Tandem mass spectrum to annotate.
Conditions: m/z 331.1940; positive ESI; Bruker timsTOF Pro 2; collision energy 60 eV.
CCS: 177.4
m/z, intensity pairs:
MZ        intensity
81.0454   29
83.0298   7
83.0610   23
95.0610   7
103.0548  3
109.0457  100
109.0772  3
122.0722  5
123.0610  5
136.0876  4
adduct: [M+H]+
formula: C18H23FN4O
smiles: CC(C)C(NC(=O)CN1CCn2cncc2C1)c1ccc(F)cc1
